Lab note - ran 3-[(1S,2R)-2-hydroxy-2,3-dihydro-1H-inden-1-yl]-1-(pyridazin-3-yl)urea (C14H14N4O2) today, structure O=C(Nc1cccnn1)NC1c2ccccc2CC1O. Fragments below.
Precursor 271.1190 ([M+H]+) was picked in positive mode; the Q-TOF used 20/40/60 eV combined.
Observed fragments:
96.0560 100
133.0654 67
122.0354 58
139.0623 22
105.0702 15
150.0921 15
77.0385 7
79.0541 6
103.0545 5
115.0544 4
91.0546 4
68.0493 3
CCS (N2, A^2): 158.2
